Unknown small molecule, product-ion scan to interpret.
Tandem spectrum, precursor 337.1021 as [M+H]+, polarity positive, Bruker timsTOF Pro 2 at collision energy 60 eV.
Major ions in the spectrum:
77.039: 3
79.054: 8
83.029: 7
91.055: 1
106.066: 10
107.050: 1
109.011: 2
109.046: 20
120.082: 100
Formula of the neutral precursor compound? C16H17FN2O3S
Please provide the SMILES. CNC(=O)C(NS(=O)(=O)c1cc(F)ccc1C)c1ccccc1
